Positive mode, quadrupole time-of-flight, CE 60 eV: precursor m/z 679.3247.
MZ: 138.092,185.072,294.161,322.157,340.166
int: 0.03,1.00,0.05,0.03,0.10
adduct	[2M+H]+
formula	C19H21N3O3
fragments	340.166 C19H22N3O3+; 294.161 C18H20N3O+; 185.072 C11H9N2O+
groups	carboxylic acid; amide; benzene ring; piperidine; pyrazole
smiles	C(=O)(c1ccc(-n2ccc(C)n2)cc1)N1CC2CCC1C(C(=O)O)C2
